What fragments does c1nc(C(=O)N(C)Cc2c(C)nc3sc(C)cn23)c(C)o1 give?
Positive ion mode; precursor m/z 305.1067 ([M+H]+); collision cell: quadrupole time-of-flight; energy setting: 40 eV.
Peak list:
110.024:550 123.056:54 139.033:56 151.033:32 153.049:61 165.049:999 167.048:68
